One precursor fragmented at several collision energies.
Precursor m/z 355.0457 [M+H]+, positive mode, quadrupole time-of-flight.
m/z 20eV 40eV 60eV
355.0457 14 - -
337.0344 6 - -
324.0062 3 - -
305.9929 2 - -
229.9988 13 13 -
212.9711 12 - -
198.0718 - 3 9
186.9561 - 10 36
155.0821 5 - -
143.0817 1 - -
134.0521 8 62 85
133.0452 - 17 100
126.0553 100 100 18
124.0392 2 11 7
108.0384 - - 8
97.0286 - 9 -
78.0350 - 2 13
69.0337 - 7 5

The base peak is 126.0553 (C6H8NO2+) when the collision energy is low and 133.0452 (C9H6F+) when it is high.
Question: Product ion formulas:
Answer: 229.9988 C9H10BrFN+, 212.9711 C9H7BrF+, 186.9561 C7H5BrF+, 134.0521 C9H7F+, 133.0452 C9H6F+, 126.0553 C6H8NO2+, 124.0392 C6H6NO2+
Question: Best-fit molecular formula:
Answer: C15H16BrFN2O2
Question: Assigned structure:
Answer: CNC(=O)C1(C(=O)NC2CC2c2ccc(Br)c(F)c2)CC1
